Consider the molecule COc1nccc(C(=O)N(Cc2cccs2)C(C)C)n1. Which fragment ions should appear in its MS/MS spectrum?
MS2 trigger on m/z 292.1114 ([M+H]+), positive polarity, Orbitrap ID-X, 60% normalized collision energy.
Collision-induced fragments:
44.9795 (24), 53.0387 (79), 68.0496 (23), 97.0109 (999), 111.0556 (69)
